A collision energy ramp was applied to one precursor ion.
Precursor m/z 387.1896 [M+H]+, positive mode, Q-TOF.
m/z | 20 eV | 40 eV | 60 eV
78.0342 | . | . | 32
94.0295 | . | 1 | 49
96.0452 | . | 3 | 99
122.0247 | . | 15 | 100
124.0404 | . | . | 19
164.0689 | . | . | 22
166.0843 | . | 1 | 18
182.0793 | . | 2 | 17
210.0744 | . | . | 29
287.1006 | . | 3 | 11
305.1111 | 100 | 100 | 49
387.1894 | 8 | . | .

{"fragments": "305.1111 C13H16F3N2O3+, 287.1006 C13H14F3N2O2+, 210.0744 C8H11F3NO2+, 182.0793 C7H11F3NO+, 166.0843 C7H11F3N+, 164.0689 C7H9F3N+, 78.0342 C5H4N+", "formula": "C19H25F3N2O3", "smiles": "O=C(c1ccnc(OC2CCCCC2)c1)N1CCCC(O)(C(F)(F)F)CC1"}
